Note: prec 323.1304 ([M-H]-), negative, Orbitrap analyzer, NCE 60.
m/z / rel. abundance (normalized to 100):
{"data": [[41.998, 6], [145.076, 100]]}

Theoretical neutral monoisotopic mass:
324.1386
Identify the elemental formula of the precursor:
C18H16FN4O-
Looking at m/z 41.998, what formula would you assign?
CNO-
If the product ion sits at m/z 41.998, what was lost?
C17H16FN3
Which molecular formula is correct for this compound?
C18H17FN4O
Molecular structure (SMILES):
c1(C)c(C)cccc1Nc1nc(=O)c(Cc2ccc(F)cc2)n[nH]1
